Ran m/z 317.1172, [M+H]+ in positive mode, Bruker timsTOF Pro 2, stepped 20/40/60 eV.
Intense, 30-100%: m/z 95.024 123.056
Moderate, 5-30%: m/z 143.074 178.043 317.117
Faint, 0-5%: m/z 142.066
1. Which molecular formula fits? C16H17ClN4O
2. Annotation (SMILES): CCn1cc(C(=O)NCCc2c[nH]c3ccc(Cl)cc23)cn1
